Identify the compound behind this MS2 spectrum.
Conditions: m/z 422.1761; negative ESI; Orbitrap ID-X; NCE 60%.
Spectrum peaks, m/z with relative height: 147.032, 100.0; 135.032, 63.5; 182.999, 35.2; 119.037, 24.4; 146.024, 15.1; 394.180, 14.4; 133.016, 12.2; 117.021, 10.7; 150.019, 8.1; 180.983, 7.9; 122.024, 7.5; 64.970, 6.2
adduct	[M-H]-
neutral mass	423.1828
precursor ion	C20H28N3O5S-
formula	C20H29N3O5S
smiles	CCCN(CCC)C(=O)C1CCN(S(=O)(=O)c2ccc3c(c2)NC(=O)CO3)CC1
